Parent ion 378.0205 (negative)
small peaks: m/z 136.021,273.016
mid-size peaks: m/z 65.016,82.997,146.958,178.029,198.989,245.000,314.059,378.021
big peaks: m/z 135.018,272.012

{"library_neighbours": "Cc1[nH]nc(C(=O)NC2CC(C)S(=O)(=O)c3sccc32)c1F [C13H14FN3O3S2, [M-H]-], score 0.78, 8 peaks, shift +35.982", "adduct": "[M-H]-", "neutral_mass": "379.0272", "formula": "C13H12F3N3O3S2", "precursor_ion": "C13H11F3N3O3S2-", "neutral_losses": "O2S (sulfur dioxide) to 314.059", "smiles": "C1(C)CC(NC(=O)c2cc(C(F)(F)F)n[nH]2)c2ccsc2S1(=O)=O", "instrument": "Bruker timsTOF Pro 2", "collision_energy": "40 eV", "ccs": "182.8"}
